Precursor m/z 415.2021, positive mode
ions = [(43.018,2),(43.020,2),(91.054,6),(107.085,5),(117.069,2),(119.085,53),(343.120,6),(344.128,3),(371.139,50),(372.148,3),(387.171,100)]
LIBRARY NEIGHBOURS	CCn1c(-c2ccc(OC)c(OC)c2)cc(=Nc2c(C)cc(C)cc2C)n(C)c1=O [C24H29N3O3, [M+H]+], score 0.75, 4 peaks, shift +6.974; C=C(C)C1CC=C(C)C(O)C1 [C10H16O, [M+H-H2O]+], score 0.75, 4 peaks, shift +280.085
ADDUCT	[M]+
FORMULA	C26H27N2O3+
CLASS	Benzopyrans / 1-benzopyrans
SMILES	CCOC(=O)c1ccccc1-c1c2ccc(=[N+](C)C)cc-2oc2cc(N(C)C)ccc12
NAME	tetramethylrhodamine ethyl ester(1+)
INSTRUMENT	Orbitrap ID-X
COLLISION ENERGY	60% (normalized)
